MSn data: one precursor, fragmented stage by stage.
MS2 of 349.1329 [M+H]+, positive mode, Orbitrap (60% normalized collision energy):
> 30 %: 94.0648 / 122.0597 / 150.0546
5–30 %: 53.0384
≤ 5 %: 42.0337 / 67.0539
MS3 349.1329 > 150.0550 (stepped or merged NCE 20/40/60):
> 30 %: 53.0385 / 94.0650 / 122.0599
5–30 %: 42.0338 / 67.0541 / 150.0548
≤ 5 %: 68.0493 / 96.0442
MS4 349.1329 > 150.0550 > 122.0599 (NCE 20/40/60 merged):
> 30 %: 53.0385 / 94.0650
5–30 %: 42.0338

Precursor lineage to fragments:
C16H21N4O3S+ -(C8H13N3OS)-> C8H8NO2+ -(CO)-> C7H8NO+
Q: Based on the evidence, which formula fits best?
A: C16H20N4O3S
Q: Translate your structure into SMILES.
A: Cc1nc(C2CC2)oc1C(=O)Nc1nc(CN2CCOCC2)cs1
